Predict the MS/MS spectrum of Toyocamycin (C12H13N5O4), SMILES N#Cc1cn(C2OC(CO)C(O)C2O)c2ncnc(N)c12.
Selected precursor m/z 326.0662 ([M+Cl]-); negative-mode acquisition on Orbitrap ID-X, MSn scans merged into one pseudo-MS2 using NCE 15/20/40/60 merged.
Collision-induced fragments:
LARGE, >30%: 158.047 [C7H4N5-] | MEDIUM, 5-30%: 77.014 / 104.025 / 116.025 [C6H2N3-] / 131.036 [C6H3N4-] / 290.089 [C12H12N5O4-] / 326.065 | SMALL, <5%: 50.003
